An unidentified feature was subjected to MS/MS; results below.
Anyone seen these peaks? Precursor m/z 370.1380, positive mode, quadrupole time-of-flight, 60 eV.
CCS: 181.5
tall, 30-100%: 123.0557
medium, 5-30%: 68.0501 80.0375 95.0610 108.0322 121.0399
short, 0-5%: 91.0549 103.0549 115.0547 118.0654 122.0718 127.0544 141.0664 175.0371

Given [M+H]+, one obtains M = 370.1380 - 1.0073 = 369.1307 Da.
Taking C17H18F3N3O3 from the 94 candidates at 10 ppm (+1.9 ppm error, RDBE 9).
Breaking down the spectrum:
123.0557 C6H7N2O+, loss of C11H12F3NO2
121.0399 C6H5N2O+, loss of C11H14F3NO2
108.0322 C5H4N2O+, loss of C12H15F3NO2
80.0375 C4H4N2+, loss of C13H15F3NO3
68.0501 C4H6N+, loss of C13H13F3N2O3
Structural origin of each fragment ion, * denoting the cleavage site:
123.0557 *C(=O)c1[nH]cnc1CC
121.0399 *C(=O)c1[nH]cnc1CC
108.0322 *Cc1nc[nH]c1C(*)=O
80.0375 *Cc1nc[nH]c1*
Identity: 4-(4-ethyl-1H-imidazole-5-carbonyl)-2-[3-(trifluoromethoxy)phenyl]morpholine, C17H18F3N3O3, structure CCc1nc[nH]c1C(=O)N1CCOC(c2cccc(OC(F)(F)F)c2)C1.
